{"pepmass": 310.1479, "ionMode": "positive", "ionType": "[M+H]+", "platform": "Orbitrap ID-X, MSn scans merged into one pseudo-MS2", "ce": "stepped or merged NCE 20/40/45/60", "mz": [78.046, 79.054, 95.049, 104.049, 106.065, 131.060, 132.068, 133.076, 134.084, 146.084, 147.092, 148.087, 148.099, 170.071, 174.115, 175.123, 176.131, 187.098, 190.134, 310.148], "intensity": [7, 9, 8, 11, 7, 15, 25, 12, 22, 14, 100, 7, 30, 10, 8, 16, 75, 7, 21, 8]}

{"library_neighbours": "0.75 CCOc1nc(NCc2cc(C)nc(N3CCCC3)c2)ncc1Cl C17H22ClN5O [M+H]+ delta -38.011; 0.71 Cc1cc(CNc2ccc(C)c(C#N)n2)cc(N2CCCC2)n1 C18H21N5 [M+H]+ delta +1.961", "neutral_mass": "309.1401", "formula": "C14H17F2N5O", "smiles": "Cc1cc(CNc2nnc(C(F)F)o2)cc(N2CCCC2)n1"}
